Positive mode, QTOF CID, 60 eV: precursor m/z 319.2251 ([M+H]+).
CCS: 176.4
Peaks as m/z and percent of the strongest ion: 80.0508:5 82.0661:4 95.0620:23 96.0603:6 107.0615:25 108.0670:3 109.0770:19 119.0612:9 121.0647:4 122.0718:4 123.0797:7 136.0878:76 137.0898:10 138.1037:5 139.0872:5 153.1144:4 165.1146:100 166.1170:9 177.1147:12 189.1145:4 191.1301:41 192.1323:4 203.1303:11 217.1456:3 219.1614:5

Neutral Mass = 318.2168
Precursor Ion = C16H27N6O+
Fragments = 191.1301 C10H15N4+, 165.1146 C8H13N4+, 136.0878 C7H10N3+
Formula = C16H26N6O
Rdbe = 7
Groups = aniline nitrogen; urea; piperidine; pyrimidine
Name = 1-{1-[4-(dimethylamino)-6-methylpyrimidin-2-yl]piperidin-4-yl}-3-methylimidazolidin-2-one
Smiles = Cc1cc(N(C)C)nc(N2CCC(N3CCN(C)C3=O)CC2)n1
